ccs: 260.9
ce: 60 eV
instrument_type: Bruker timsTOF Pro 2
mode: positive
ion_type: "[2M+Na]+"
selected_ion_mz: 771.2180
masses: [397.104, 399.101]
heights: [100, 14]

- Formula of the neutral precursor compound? C18H19ClN4O3
